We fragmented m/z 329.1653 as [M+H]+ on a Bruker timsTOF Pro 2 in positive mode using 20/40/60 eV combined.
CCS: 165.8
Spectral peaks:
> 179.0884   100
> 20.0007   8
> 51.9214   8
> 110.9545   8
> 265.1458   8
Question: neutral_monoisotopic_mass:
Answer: 328.1587
Question: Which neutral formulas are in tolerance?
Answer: C19H21FN2O2 (-2.1 ppm), C13H29ClN2O3S (-2.2 ppm), C12H21FN8S (-4.2 ppm), C9H25ClN8OS (+6.0 ppm), C9H22F2N8OS (-7.7 ppm); 41 CHNOPSFCl formulas within 10 ppm
Question: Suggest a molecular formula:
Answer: C19H21FN2O2
Question: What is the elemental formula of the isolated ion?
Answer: C19H22FN2O2+
Question: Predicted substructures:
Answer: amide, benzene ring, pyridine, aryl fluoride
Question: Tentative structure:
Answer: CN(Cc1ccccn1)C(=O)C1(c2cccc(F)c2)CCOCC1
